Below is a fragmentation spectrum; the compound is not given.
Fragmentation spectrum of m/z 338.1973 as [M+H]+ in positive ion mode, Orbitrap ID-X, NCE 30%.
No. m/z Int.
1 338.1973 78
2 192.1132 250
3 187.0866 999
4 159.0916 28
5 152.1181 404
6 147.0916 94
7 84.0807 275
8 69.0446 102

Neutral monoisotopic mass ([M+H]+): 338.1973 - 1.0073 = 337.1900 Da
A 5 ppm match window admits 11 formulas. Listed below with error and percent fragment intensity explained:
C19H23N5O -0.7 ppm, 100%
C11H25ClFN9 -1.6 ppm, 94%
C14H23F4N5 +3.2 ppm, 36%
C16H24FN5O2 -4.1 ppm, 100%
Result: C19H23N5O (-0.7 ppm, RDBE 11). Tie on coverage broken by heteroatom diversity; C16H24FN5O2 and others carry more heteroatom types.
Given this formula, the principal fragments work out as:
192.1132 C10H14N3O+, loss of C9H10N2
187.0866 C11H11N2O+, loss of C8H13N3
152.1181 C8H14N3+, loss of C11H10N2O
147.0916 C9H11N2+, loss of C10H13N3O
84.0807 C5H10N+, loss of C14H14N4O; tetrahydropyridinium (piperidine type)
69.0446 C3H5N2+, loss of C16H19N3O
For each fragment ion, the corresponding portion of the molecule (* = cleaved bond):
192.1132 *CC(=O)N1CCCCC1c1ncc[nH]1
187.0866 *C(=O)Cn1c(CC)nc2ccccc21
152.1181 *N1CCCCC1c1ncc[nH]1
147.0916 *n1c(CC)nc2ccccc21
The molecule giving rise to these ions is c1c[nH]c(C2CCCCN2C(=O)Cn2c(CC)nc3ccccc32)n1 (C19H23N5O).
